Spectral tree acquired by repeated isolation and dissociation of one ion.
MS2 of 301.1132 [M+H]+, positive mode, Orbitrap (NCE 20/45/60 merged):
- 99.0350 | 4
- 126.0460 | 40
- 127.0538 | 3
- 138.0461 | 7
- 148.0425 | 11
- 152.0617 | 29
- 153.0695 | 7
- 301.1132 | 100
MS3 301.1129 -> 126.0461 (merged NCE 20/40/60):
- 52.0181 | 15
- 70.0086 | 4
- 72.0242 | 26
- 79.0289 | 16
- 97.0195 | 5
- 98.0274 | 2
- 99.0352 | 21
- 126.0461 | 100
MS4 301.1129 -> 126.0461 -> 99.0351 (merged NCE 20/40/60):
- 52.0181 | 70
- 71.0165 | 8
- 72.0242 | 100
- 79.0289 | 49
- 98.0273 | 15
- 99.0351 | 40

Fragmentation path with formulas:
C12H18FN4O2S+ -(C7H13NO2S)-> C5H5FN3+ -(CHN)-> C4H4FN2+
formula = C12H17FN4O2S
smiles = n1cnc(N2CC(CN(C)S(=O)(=O)C3CC3)C2)c(F)c1
